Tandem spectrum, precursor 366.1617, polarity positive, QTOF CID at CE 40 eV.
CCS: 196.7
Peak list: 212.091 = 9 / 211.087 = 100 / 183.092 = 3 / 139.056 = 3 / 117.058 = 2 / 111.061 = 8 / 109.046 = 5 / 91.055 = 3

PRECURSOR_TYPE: [M+H]+
Neutral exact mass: 365.1540
What's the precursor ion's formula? C21H21FN3O2+
Which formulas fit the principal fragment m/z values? 111.061 C7H8F+, 109.046 C7H6F+
Identify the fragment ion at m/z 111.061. C7H8F+
Determine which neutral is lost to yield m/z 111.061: C14H13N3O2
What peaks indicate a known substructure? 109.046 = fluorobenzyl
Composition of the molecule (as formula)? C21H20FN3O2
What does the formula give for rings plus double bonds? 13
Key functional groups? amide; alcohol; benzene ring; pyrazole; aryl fluoride
Report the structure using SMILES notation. O=C(NCc1ccc(CO)c(F)c1)c1nn(-c2ccccc2)c2c1CCC2
Identify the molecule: N-{[3-fluoro-4-(hydroxymethyl)phenyl]methyl}-1-phenyl-1H,4H,5H,6H-cyclopenta[c]pyrazole-3-carboxamide
